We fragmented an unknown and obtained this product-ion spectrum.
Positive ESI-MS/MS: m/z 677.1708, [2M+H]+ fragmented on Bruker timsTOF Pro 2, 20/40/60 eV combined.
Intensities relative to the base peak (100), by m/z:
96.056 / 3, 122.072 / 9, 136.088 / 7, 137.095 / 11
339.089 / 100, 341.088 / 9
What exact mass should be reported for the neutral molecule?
338.0813
Major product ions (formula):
339.089 C15H14F3N4S+, 136.088 C7H10N3+, 122.072 C6H8N3+
How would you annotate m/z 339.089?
C15H14F3N4S+
Best-fit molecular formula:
C15H13F3N4S
Ring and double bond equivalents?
10
Q: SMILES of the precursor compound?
Cc1nnc(CSc2ccc(C#N)c(C(F)(F)F)c2)n1C1CC1
